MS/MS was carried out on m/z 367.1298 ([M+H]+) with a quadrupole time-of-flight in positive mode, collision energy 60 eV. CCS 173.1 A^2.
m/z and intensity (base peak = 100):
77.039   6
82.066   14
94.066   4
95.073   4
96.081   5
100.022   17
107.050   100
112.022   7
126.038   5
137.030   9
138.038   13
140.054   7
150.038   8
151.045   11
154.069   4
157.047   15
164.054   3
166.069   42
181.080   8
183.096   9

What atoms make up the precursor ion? C18H21F2N2O2S+. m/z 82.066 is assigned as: C5H8N+. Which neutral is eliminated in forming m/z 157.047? C10H14N2OS. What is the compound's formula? C18H20F2N2O2S. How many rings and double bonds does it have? 9. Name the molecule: 2-[4-(difluoromethoxy)phenyl]-1-[4-(5-methyl-1,3-thiazol-2-yl)piperidin-1-yl]ethan-1-one. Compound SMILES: Cc1cnc(C2CCN(C(=O)Cc3ccc(OC(F)F)cc3)CC2)s1.
